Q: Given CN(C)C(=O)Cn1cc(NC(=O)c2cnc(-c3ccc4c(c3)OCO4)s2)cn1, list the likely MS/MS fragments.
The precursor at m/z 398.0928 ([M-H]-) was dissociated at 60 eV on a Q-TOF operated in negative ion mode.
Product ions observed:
65.014 17 C3HN2-
92.025 100 C4H2N3-
107.010 16
107.012 7 C6H3O2-
108.008 6
108.020 35 C4H2N3O-
108.023 7
111.055 22 C5H7N2O-
118.032 8
120.020 94 C5H2N3O-
138.067 29 C6H8N3O-
148.013 7
204.009 19
204.013 5 C10H6NO2S-
205.017 5
Ion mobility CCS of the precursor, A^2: 204.9
